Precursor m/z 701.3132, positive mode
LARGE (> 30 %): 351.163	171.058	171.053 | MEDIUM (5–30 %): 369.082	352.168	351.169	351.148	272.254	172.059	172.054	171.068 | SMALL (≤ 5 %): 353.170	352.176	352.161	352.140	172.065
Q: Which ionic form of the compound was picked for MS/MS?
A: [2M+H]+
Q: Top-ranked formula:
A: C20H19FN4O
Q: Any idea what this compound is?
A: 1-(4-fluorophenyl)-4-(1-phenyl-1H-pyrazole-4-carbonyl)piperazine
Q: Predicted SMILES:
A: O=C(c1cnn(-c2ccccc2)c1)N1CCN(c2ccc(F)cc2)CC1
Q: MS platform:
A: Bruker timsTOF Pro 2
Q: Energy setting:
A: 40 eV
